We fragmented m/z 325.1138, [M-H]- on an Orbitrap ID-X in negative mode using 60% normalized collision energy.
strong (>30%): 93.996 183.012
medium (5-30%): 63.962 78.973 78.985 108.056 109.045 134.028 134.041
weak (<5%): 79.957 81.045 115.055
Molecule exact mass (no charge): 326.1213. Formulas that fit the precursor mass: C14H19FN4O2S (-0.6 ppm), C15H23N2O2PS (-2.2 ppm), C13H26O5S2 (-3.3 ppm); 26 CHNOPSFCl formulas within 5 ppm. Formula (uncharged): C14H19FN4O2S. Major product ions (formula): 134.028 C4H8NO2S-; 109.045 C7H6F-; 108.056 C5H6N3-; 93.996 CH4NO2S-; 78.985 CH3O2S-; 78.973 HNO2S-; 63.962 O2S-. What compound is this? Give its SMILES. Cc1cc(F)ccc1Cn1cc(C(C)(C)NS(C)(=O)=O)nn1.
